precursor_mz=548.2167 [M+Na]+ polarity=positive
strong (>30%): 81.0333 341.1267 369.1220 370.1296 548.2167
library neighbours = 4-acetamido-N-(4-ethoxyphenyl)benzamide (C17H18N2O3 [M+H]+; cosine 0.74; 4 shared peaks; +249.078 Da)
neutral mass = 525.2264
formula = C31H31N3O5
fragments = 369.1220 C21H18N2NaO3+; 341.1267 C20H18N2NaO2+; 81.0333 C5H5O+
class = Organoheterocyclic compounds > Diazanaphthalenes > Benzodiazines
smiles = COc1ccc(C2Nc3ccccc3C(=O)N2Cc2ccco2)cc1COc1c(C)cc(NC(C)=O)cc1C
instrument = Orbitrap ID-X
collision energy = NCE 20/45/60 merged
